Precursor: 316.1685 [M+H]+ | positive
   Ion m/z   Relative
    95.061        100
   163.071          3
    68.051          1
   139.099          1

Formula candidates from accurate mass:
C15H18FN7 (+1.4 ppm), C9H20F3N7O2 (-5.8 ppm), C8H23FN7O3P (+9.0 ppm); 32 CHNOPSFCl formulas within 10 ppm
Which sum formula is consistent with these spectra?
C15H18FN7
Hydrogen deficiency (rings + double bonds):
10
Molecular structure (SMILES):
Cc1ccc(F)c(-n2nnnc2CN(C)Cc2cnn(C)c2)c1
Instrument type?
Bruker timsTOF Pro 2
Collision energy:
40 eV
CCS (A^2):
175.1
